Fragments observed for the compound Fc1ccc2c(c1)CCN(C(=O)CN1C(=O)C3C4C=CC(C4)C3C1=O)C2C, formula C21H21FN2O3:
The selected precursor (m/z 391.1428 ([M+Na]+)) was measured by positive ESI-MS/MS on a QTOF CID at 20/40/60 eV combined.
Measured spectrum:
strong (>30%): 325.0960 [C16H15FN2NaO3+] 171.0559 391.1434 [C21H21FN2NaO3+]
medium (5-30%): 143.0609 116.0506 329.1400 [C20H19FN2Na+]
weak (<5%): 142.0541 117.0460
Ion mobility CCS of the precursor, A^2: 192.9
